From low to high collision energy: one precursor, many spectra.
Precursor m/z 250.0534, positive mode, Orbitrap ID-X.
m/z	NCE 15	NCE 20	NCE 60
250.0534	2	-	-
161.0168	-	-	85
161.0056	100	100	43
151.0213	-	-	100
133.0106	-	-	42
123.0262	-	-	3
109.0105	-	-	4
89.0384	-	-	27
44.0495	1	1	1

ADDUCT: [M+H]+
FRAGMENTS: 161.0056 C9H5OS+, 133.0106 C8H5S+
FORMULA: C12H11NO3S
SMILES: CC(NC(=O)c1ccc2sccc2c1)C(=O)O
